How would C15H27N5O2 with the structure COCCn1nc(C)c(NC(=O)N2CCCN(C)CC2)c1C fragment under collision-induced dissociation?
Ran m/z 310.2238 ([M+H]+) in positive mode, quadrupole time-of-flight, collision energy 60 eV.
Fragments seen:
```text
72.082 23 C4H10N+
84.082 9 C5H10N+
85.077 4 C4H9N2+
87.093 55 C4H11N2+
112.100 3 C6H12N2+
113.072 20 C5H9N2O+
113.108 18 C6H13N2+
115.124 100 C6H15N2+
```
